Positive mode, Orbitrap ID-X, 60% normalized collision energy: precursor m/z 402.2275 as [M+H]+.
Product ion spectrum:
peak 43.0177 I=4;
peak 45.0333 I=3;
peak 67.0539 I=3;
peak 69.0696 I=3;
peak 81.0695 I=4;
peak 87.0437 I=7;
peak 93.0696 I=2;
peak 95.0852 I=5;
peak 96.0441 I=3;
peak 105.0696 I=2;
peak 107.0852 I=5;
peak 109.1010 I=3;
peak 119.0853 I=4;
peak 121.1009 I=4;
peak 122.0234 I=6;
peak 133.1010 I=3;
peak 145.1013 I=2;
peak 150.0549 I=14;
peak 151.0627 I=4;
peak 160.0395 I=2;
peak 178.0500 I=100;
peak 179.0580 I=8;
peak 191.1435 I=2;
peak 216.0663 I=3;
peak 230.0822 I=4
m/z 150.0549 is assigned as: C8H8NO2+
Give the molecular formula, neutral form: C23H31NO5
Note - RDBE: 9
In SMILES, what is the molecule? CC1CCC2C(C)(C)C(O)C(O)CC2(C)C12Cc1c(O)cc3c(c1O2)CNC3=O
Which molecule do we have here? Chartarlactam J
Where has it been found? Stachybotrys chartarum
